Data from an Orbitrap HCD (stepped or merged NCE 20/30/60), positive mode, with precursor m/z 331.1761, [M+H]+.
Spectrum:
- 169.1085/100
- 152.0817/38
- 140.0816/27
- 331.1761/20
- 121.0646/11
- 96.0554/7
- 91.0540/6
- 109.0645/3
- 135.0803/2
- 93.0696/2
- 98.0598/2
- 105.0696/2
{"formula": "C17H22N4O3", "smiles": "COc1ccccc1CCC(=O)NCc1nnc2n1CCOCC2"}
